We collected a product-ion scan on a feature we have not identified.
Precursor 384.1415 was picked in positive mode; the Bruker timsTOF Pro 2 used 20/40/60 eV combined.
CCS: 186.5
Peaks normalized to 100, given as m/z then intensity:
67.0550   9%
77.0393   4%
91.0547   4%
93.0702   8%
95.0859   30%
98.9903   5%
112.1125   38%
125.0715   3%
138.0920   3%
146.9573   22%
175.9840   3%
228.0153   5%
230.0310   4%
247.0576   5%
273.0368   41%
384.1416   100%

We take [M+H]+, so the intact neutral weighs 384.1415 - 1.0073 = 383.1342 Da.
Elemental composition C17H25N3O3S2 (+1.3 ppm, RDBE 7), picked from 107 formulas within 10 ppm.
Assigned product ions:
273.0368 C10H13N2O3S2+, loss of C7H13N
228.0153 C9H10NO2S2+, loss of C8H16N2O
146.9573 C4H3O2S2+, loss of C13H23N3O
112.1125 C7H14N+, loss of C10H12N2O3S2
95.0859 C7H11+, loss of C10H15N3O3S2
93.0702 C7H9+, loss of C10H17N3O3S2
67.0550 C5H7+, loss of C12H19N3O3S2
Fragment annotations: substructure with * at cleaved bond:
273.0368 *C(=O)NCC1CCN(S(=O)(=O)c2cccs2)C1
228.0153 *CC1CCN(S(=O)(=O)c2cccs2)C1
146.9573 *S(=O)(=O)c1cccs1
112.1125 *N1CC(CC2CC2)C1
Answer: C17H25N3O3S2, O=C(NCC1CCN(S(=O)(=O)c2cccs2)C1)N1CC(CC2CC2)C1
